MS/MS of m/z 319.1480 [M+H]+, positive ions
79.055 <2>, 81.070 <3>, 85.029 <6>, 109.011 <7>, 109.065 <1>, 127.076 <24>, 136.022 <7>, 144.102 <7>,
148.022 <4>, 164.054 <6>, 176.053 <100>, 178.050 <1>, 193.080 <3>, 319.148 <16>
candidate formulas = C11H21F3N2O5 (+1.5 ppm), C17H22N2O2S (+1.6 ppm), C16H24ClFO3 (+2.9 ppm), C10H22F3N4O2P (-7.9 ppm); 45 CHNOPSFCl formulas within 10 ppm
formula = C17H22N2O2S
fragments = 176.053 C10H10NS+; 164.054 C9H10NS+; 144.102 C7H14NO2+; 136.022 C7H6NS+; 127.076 C7H11O2+
smiles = CC(CNC(=O)CCC1CCCO1)c1nc2ccccc2s1
instrument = Bruker timsTOF Pro 2
collision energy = 20/40/60 eV combined
ccs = 173.9
